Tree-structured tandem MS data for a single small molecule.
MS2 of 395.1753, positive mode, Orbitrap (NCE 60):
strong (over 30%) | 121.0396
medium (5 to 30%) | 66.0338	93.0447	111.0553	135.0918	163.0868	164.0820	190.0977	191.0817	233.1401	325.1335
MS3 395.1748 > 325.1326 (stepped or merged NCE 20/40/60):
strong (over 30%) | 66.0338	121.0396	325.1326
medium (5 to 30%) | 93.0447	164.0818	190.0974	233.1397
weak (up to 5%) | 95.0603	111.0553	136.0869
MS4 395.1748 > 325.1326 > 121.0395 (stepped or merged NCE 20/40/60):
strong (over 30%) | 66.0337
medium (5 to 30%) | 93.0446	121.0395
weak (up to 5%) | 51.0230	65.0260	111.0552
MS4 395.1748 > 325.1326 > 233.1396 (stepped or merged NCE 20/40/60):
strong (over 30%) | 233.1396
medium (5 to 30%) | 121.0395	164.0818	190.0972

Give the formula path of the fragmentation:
C18H27N4O4S+ -(C4H6O)-> C14H21N4O3S+ -(C8H16N2O2S)-> C6H5N2O+
C18H27N4O4S+ -(C4H6O)-> C14H21N4O3S+ -(C2H4O2S)-> C12H17N4O+
{"adduct": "[M+H]+", "formula": "C18H26N4O4S", "smiles": "CC(C)C(=O)Nc1cc(C(=O)N2CCN(C3CCS(=O)(=O)C3)CC2)ccn1"}
